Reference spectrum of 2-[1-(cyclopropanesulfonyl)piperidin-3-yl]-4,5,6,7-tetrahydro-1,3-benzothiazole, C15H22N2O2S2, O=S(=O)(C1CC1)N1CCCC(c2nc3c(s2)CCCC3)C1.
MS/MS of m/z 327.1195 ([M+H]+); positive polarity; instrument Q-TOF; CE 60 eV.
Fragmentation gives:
79.055:8 125.030:7 138.038:11 140.053:55 151.046:7 152.054:18 153.061:24 164.053:10 166.069:100 177.061:9 178.069:25 179.077:15 180.085:9 190.069:13 191.076:7 192.085:50
Collision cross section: 170.4
